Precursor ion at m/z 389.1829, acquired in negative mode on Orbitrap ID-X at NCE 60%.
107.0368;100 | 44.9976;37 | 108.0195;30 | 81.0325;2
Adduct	[M+HCOO]-
Neutral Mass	344.1848
Formula	C18H24N4O3
Precursor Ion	C19H25N4O5-
Fragments	107.0368 C4H3N4-
Smiles	O(CCCC)c1ccc(NC(=O)Nc2cnn(C3CCOC3)c2)cc1
